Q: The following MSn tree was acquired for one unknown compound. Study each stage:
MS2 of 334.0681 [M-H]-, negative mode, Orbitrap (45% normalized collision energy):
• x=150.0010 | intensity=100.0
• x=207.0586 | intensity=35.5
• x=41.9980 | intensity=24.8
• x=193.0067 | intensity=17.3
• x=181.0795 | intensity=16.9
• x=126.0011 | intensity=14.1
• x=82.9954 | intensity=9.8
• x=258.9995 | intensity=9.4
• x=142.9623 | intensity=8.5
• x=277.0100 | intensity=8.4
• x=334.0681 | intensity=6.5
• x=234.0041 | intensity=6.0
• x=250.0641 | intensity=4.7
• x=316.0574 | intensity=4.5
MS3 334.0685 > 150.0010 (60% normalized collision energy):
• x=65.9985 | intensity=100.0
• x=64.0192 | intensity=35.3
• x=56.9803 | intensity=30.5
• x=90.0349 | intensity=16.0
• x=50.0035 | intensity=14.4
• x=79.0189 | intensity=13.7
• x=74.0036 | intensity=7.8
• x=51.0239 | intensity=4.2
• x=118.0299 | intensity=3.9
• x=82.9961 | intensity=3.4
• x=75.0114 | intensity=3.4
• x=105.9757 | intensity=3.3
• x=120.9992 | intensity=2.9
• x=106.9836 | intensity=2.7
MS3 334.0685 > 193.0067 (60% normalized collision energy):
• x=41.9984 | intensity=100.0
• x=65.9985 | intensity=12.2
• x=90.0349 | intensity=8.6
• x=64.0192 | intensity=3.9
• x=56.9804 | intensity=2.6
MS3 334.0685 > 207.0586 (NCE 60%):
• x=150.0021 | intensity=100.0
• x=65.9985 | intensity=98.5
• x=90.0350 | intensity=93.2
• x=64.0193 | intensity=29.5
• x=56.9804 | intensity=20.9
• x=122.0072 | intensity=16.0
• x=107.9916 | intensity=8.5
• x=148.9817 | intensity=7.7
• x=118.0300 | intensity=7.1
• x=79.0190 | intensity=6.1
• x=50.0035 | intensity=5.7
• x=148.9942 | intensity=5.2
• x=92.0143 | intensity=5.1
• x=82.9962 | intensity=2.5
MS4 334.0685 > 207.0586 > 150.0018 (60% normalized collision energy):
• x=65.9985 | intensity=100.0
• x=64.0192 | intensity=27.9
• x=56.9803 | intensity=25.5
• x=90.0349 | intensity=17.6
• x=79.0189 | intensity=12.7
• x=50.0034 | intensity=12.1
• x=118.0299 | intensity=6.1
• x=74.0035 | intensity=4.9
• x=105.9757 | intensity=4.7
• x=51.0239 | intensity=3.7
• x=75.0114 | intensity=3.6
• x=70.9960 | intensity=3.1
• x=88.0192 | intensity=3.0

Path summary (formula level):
C15H16N3O2S2- -(C8H12N2OS)-> C7H4NOS-
C15H16N3O2S2- -(C7H11NS)-> C8H5N2O2S-
C15H16N3O2S2- -(C5H5NOS)-> C10H11N2OS- -(C3H7N)-> C7H4NOS-
{"formula": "C15H17N3O2S2", "smiles": "O=C(Nc1sc2c(c1C(N)=O)CCN(CC)C2)c1cccs1"}
